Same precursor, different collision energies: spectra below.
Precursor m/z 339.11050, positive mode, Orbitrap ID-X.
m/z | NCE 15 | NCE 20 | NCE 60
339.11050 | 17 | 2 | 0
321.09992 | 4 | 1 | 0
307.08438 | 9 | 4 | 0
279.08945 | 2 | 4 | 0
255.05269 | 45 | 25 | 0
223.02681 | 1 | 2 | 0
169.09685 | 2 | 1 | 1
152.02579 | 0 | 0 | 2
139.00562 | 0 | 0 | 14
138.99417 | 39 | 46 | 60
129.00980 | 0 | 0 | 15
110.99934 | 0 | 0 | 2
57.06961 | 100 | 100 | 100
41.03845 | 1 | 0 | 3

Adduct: [M+H]+
Fragments: 255.05269 C11H12ClN2O3+; 138.99417 C7H4ClO+; 57.06961 C4H9+
Formula: C16H19ClN2O4
Smiles: C(=O)(OC)C1=NN(C(=O)c2cccc(Cl)c2)C(O)(C(C)(C)C)C1
